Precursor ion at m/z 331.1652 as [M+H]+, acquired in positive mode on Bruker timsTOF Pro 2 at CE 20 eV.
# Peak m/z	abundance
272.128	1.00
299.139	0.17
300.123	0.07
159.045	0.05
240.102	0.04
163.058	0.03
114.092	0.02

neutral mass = 330.1580
formula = C18H22N2O4
precursor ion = C18H23N2O4+
fragments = 300.123 C17H18NO4+; 299.139 C17H19N2O3+; 272.128 C16H18NO3+; 240.102 C15H14NO2+; 159.045 C10H7O2+
rdbe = 9
smiles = CNC(=O)C1(COC)CCCN1C(=O)c1cc2cc(C)ccc2o1
